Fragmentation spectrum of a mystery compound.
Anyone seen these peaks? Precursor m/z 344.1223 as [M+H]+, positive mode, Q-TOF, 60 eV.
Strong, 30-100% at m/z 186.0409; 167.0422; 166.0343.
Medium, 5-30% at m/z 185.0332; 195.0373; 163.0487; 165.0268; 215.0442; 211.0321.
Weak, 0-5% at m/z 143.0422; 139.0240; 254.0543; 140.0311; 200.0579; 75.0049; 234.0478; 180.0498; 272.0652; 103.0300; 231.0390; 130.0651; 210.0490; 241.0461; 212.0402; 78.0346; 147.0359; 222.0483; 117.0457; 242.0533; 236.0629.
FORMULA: C15H16F3N3O3
GROUPS: amide, alcohol, methoxy, pyridine, pyrrolidine, imidazole, trifluoromethyl
SMILES: COC1CC(CO)N(C(=O)c2ccc3nc(C(F)(F)F)cn3c2)C1
